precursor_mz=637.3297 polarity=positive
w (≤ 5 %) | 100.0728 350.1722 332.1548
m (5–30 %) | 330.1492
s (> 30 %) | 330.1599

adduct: [2M+Na]+
neutral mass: 307.1696
formula: C16H22FN3O2
smiles: CN1CCOC(CN(CC2CC2)C(=O)c2ccc(F)cn2)C1
instrument: Bruker timsTOF Pro 2
collision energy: 40 eV
ccs: 252.7
